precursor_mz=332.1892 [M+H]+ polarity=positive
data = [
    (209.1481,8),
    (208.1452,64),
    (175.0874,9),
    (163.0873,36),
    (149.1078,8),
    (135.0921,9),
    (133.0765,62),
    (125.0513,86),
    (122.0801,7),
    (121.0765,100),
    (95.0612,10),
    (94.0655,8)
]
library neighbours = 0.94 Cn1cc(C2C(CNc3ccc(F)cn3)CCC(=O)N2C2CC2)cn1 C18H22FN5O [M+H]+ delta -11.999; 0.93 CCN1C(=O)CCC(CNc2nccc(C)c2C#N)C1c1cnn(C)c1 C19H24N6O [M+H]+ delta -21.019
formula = C17H22FN5O
smiles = c1cnc(NCC2CCC(=O)N(CC)C2c2cnn(C)c2)c(F)c1
instrument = Bruker timsTOF Pro 2
collision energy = 40 eV
ccs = 177.4
